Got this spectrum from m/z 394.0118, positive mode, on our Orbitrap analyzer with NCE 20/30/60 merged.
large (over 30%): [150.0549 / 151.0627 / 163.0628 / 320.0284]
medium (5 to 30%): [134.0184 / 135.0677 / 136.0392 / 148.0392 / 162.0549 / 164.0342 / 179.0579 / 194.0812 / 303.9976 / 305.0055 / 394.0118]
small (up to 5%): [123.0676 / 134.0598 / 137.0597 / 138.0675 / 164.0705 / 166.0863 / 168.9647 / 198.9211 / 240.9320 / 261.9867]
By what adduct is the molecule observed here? [M+H]+
Formula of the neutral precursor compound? C17H16BrNO3S
Structural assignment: c1cc(Br)cc(C2SCC(=O)N2c2ccc(OC)cc2OC)c1
